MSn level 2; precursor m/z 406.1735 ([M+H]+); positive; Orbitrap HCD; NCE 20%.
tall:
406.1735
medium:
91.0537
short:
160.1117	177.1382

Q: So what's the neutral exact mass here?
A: 405.1664
Q: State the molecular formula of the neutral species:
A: C21H22F3N3O2
Q: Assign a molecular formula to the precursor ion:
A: C21H23F3N3O2+
Q: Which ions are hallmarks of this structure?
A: 91.0537 = benzyl/tropylium
Q: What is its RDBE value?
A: 11
Q: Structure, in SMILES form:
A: O=C(CNC(=O)c1cccc(C(F)(F)F)c1)NC1CCN(Cc2ccccc2)C1
